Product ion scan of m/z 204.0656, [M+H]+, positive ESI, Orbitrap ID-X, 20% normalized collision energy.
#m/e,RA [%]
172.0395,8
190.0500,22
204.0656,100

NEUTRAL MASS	203.0582
FORMULA	C11H9NO3
FRAGMENTS	190.0500 C10H8NO3+, 172.0395 C10H6NO2+
SMILES	COc1c(C(=O)O)cnc2ccccc12
